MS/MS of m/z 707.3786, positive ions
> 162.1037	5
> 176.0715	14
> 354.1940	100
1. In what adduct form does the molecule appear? [2M+H]+
2. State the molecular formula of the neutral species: C19H23N5O2
3. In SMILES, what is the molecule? CC(=O)NCc1ccc(C(=O)NCc2nnc(C3CC3)n2C2CC2)cc1
4. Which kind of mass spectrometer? Bruker timsTOF Pro 2
5. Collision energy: 20/40/60 eV combined
6. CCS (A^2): 257.0
